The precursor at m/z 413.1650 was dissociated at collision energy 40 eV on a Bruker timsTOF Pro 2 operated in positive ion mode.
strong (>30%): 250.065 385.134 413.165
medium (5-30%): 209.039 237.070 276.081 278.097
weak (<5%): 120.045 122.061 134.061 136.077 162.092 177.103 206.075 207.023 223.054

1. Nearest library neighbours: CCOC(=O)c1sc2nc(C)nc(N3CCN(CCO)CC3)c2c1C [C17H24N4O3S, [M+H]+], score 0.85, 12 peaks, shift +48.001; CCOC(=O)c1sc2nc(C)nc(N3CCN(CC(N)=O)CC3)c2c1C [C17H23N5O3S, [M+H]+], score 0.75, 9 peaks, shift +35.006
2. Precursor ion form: [M+H]+
3. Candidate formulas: C21H22ClFN6 (-0.3 ppm), C21H24N4O3S (+2.0 ppm), C17H30ClFN2O4S (-5.2 ppm), C22H25N2O4P (+6.1 ppm), C11H25F4N6O4P (-8.2 ppm); 155 CHNOPSFCl formulas within 10 ppm
4. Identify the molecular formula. C21H24N4O3S
5. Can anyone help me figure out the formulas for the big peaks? 385.134 C19H21N4O3S+, 223.054 C10H11N2O2S+, 177.103 C10H13N2O+, 162.092 C10H12NO+, 136.077 C8H10NO+
6. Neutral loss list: C2H4 (ethylene) to 385.134
7. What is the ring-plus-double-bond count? 12
8. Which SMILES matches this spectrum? CCOC(=O)c1sc2nc(C)nc(N3CCN(c4ccc(O)cc4)CC3)c2c1C
